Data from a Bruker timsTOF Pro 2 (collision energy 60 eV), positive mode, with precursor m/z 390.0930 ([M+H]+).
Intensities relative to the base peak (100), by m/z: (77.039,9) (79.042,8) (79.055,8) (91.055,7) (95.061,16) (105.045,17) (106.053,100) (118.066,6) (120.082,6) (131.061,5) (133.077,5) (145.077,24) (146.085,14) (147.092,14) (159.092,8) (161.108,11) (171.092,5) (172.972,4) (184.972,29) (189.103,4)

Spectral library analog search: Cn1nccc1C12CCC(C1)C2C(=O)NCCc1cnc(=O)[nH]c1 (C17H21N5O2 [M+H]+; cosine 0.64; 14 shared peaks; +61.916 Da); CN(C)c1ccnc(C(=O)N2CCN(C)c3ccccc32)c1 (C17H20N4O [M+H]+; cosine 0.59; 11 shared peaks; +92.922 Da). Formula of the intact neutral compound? C17H20BrN5O. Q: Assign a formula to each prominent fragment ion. 184.972 C6H6BrN2+; 145.077 C9H9N2+; 106.053 C6H6N2+; 105.045 C6H5N2+; 95.061 C5H7N2+. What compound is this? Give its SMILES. Cn1nccc1C12CCC(C1)C2C(=O)NCc1cc(Br)cnc1N.
